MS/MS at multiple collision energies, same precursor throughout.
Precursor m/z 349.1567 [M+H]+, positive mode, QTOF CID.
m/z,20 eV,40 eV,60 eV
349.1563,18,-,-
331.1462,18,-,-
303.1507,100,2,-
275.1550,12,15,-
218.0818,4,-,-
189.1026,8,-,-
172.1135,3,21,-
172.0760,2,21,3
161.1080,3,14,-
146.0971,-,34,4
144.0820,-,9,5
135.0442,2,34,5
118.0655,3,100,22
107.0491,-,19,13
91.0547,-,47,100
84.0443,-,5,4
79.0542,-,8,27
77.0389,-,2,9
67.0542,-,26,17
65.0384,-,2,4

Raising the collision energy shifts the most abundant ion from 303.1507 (C17H20FN2O2+) to 91.0547 (C7H7+).
{"formula": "C18H21FN2O4", "smiles": "O=C(O)C(c1ccccc1)N1CCC(NC(=O)C2(CF)CCC2)C1=O"}
